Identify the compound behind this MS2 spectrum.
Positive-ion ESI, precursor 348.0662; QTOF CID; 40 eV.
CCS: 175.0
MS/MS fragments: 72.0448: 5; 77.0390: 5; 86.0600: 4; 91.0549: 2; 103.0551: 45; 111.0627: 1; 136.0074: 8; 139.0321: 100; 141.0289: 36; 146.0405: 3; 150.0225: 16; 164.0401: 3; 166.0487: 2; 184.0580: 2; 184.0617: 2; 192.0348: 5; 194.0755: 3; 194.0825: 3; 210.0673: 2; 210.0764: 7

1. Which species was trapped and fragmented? [M+H]+
2. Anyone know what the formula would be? C14H18ClNO5S
3. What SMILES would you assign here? CC(c1ccc(Cl)cc1)N(C)C(=O)CS(=O)(=O)C(C)C(=O)O
